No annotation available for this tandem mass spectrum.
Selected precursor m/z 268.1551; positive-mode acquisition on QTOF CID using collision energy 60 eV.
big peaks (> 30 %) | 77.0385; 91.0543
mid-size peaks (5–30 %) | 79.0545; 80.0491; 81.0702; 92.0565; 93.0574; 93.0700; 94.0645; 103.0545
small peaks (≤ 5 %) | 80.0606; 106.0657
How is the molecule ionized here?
[M+H]+
Neutral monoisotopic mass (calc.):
267.1471
Write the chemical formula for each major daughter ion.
94.0645 C6H8N+, 93.0700 C7H9+, 93.0574 C6H7N+, 91.0543 C7H7+, 81.0702 C6H9+, 80.0491 C5H6N+, 79.0545 C6H7+, 77.0385 C6H5+
Looking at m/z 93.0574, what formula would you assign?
C6H7N+
Mass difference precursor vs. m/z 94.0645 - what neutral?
C8H14O4
MolecularFormula:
C14H21NO4
How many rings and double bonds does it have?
5
Which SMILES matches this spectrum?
CCC1(C(=O)N2CCC3(CC2)CC3C(=O)O)COC1
